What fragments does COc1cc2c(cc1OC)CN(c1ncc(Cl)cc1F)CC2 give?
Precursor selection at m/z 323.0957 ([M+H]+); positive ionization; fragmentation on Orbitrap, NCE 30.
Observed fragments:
MEDIUM [5–30 %] | 159.0126 [C6H5ClFN2+] / 162.0681 / 292.0799 [C15H14ClFN2O+]
TALL [> 30 %] | 165.0919 [C10H13O2+] / 177.0920 [C11H13O2+] / 276.0479 [C14H10ClFN2O+] / 291.0716 [C15H13ClFN2O+] / 323.0966 [C16H17ClFN2O2+]
